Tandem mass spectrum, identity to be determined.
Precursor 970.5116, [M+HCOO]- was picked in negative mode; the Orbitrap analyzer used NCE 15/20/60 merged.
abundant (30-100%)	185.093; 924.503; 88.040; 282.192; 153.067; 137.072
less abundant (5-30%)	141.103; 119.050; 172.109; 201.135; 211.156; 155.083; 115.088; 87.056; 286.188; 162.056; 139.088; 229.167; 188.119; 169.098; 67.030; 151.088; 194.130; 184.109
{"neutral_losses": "CH2O2 (formic acid from the adduct) to 924.503", "formula": "C43H67N13O10", "smiles": "CCC(C)C(NC(=O)C(Cc1ccc(O)cc1)NC(=O)C(NC(=O)C(CCCN=C(N)N)NC(=O)CNC)C(C)C)C(=O)NC(Cc1cnc[nH]1)C(=O)N1CCCC1C(=O)NC(C)C(=O)O"}
